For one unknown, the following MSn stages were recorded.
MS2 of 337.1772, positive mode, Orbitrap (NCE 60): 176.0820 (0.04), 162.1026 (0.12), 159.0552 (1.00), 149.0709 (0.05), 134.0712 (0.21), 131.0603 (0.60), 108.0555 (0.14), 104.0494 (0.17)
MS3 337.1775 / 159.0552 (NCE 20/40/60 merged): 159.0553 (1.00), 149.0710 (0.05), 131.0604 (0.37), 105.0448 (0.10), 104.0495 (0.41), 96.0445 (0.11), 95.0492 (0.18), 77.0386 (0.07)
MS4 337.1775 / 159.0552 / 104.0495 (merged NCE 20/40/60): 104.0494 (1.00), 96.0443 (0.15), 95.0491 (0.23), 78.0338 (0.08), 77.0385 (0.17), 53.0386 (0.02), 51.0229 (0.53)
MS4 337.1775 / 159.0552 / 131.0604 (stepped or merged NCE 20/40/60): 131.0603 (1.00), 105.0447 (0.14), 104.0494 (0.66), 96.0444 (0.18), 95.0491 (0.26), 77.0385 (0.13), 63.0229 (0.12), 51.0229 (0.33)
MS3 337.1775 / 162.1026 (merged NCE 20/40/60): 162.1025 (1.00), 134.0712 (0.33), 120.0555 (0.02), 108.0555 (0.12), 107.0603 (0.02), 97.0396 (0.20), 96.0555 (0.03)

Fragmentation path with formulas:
C18H21N6O+, minus C9H14N4 gives C9H7N2O+, minus C2HNO gives C7H6N+
C18H21N6O+, minus C9H14N4 gives C9H7N2O+, minus CO gives C8H7N2+
C18H21N6O+, minus C9H9N3O gives C9H12N3+
{"adduct": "[M+H]+", "formula": "C18H20N6O", "smiles": "Cc1cnc2cc(C(=O)NC3CCCN(c4ncccn4)C3)ccn12"}
